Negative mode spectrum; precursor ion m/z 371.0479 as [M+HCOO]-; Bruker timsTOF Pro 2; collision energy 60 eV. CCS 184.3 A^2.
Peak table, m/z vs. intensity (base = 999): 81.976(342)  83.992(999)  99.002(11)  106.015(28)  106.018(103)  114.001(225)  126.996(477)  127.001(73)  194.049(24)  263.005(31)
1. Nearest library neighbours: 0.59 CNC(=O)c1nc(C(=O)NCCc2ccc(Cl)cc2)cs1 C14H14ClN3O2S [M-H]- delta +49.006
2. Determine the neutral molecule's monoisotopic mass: 326.0492
3. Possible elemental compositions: C14H15ClN2O3S (+1.6 ppm), C15H8ClFN6 (+4.3 ppm), C13H12FN2O5P (+8.9 ppm); 103 CHNOPSFCl formulas within 10 ppm
4. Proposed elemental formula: C14H15ClN2O3S
5. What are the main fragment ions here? 263.005 C12H8ClN2OS-, 114.001 C4H4NOS-, 83.992 C3H2NS-, 81.976 C3NS-
6. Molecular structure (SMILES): c1(Cl)ccc(C(CO)CNC(=O)c2csc(CO)n2)cc1
7. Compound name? N-[2-(4-chlorophenyl)-3-hydroxypropyl]-2-(hydroxymethyl)-1,3-thiazole-4-carboxamide
